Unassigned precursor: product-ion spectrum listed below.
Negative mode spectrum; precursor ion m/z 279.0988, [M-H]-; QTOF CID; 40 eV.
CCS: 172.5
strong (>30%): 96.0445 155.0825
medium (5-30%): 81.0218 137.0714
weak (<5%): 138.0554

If [M-H]- is correct, the neutral compound is 279.0988 + 1.0073 = 280.1061 Da.
Of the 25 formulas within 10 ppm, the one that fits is C13H16N2O5 (+0.6 ppm, RDBE 7).
Reading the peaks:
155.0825 C7H11N2O2-, loss of C6H4O3
138.0554 C7H8NO2-, loss of C6H7NO3
137.0714 C7H9N2O-, loss of C6H6O4
96.0445 C5H6NO-, loss of C8H9NO4
81.0218 C4H3NO-, loss of C9H12NO4
Cleavage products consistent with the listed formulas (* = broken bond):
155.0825 *NC(=O)C1CCN(C)C(=O)C1
138.0554 *C(=O)C1CCN(C)C(=O)C1
Structure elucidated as CN1CCC(C(=O)NCc2ccc(C(=O)O)o2)CC1=O; its formula is C13H16N2O5.
